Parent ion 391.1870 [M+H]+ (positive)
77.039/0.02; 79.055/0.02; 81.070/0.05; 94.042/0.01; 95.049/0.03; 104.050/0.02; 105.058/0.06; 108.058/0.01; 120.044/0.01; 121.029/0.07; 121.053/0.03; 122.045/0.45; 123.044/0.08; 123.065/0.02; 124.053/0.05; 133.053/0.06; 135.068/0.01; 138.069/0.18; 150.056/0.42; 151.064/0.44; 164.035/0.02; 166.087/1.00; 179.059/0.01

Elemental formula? C20H26N2O6. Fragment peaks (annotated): 166.087 C9H12NO2+, 151.064 C8H9NO2+, 150.056 C8H8NO2+. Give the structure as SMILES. COc1ccc(N2CC(C(=O)NC3CCC(C(=O)O)CC3)CC2=O)cc1OC. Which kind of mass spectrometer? Bruker timsTOF Pro 2. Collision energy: 60 eV. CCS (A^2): 205.9.
